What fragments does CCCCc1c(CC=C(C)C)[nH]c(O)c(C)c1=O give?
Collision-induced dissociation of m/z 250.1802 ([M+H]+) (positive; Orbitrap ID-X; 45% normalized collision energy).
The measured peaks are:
55.0179 : 2% | 69.0335 : 3% | 96.0444 : 15% | 96.0809 : 4% | 124.0758 : 14% | 152.0708 : 100% | 153.0787 : 21% | 164.0710 : 2% | 166.0867 : 7% | 178.0867 : 2% | 180.1023 : 3% | 192.1022 : 4% | 208.1338 : 4% | 250.1805 : 19%
